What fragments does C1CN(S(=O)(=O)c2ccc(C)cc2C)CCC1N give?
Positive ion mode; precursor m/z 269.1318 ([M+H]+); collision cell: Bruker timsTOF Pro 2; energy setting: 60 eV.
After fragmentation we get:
| m/z | rel. int. |
|---|---|
| 68.050 | 2 |
| 77.039 | 100 |
| 79.054 | 70 |
| 82.065 | 4 |
| 103.055 | 49 |
| 105.070 | 66 |
